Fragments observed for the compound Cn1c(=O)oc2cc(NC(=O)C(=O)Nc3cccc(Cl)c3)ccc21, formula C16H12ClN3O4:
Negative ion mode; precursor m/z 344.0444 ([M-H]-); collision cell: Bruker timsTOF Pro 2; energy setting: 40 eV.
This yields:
126.012 [0.32][C6H5ClN-] 148.027 [1.00] 163.051 [0.20][C8H7N2O2-]
CCS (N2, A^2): 196.4
